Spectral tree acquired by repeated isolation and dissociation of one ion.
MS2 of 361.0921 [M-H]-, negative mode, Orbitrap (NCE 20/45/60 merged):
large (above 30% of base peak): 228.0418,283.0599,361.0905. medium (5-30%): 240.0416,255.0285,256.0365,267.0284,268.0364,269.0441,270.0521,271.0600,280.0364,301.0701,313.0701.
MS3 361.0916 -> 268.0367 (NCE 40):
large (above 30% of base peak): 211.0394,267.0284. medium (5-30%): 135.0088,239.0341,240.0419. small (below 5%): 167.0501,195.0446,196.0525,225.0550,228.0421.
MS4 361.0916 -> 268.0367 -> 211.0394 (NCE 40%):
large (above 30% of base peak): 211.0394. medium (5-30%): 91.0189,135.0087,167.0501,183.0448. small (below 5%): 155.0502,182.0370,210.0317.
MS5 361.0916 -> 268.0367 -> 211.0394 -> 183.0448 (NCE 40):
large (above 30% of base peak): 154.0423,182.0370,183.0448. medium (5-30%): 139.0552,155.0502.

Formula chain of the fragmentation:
C18H17O8- -(C3H9O3)-> C15H8O5- -(C2HO2)-> C13H7O3- -(CO)-> C12H7O2-
1. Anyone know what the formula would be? C18H18O8
2. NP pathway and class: Polyketides; Xanthones; Methyl xanthones
3. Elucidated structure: COc1cc(O)c(C(CO)C(O)CO)c2oc3cccc(O)c3c(=O)c12
4. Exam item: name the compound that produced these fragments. Secosterigmatocystin
